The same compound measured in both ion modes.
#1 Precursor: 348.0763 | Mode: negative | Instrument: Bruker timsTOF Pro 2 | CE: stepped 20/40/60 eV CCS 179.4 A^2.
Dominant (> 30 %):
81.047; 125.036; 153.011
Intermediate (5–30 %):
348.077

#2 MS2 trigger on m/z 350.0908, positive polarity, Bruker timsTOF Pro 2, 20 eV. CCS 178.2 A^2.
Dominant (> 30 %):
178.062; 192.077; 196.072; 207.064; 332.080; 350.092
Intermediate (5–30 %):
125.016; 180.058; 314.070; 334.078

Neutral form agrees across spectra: 349.0836 from 348.0763 as [M-H]-, 349.0835 from 350.0908 as [M+H]+.
Proposed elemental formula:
C16H16ClN3O4
Exercise: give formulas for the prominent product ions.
from the [M-H]- precursor, 153.011 C8H6ClO-, 125.036 C5H5N2O2-, 81.047 C4H5N2-
Compound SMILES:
Cn1ncc(C(=O)O)c1C(=O)N1CCOC(c2ccc(Cl)cc2)C1
